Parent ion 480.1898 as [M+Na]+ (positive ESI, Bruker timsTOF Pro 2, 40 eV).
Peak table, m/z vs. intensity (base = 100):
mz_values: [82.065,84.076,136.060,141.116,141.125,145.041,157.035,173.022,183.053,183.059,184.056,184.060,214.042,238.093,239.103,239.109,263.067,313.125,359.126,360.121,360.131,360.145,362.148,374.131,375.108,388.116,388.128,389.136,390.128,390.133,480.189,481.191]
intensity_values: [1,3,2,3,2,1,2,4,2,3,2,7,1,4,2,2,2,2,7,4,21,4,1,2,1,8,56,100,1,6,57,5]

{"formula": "C27H27N3O4", "smiles": "COc1cc(C(=O)N2CCC(n3c(=O)[nH]c4ccccc43)CC2)ccc1OCc1ccccc1"}
